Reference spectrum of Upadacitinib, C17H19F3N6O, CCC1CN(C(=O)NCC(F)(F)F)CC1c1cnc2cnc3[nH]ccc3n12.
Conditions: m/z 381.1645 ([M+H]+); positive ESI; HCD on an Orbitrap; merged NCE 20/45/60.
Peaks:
44.0495 (3, C2H6N+), 159.0665 (6, C8H7N4+), 171.0666 (8, C9H7N4+), 172.0744 (3, C9H8N4+), 185.0821 (23, C10H9N4+), 197.0822 (2, C11H9N4+), 198.0898 (2, C11H10N4+), 200.0931 (2, C10H10N5+), 213.1135 (63, C12H13N4+), 227.1291 (10, C13H15N4+), 256.1555 (100, C14H18N5+), 381.1639 (58, C17H20F3N6O+)
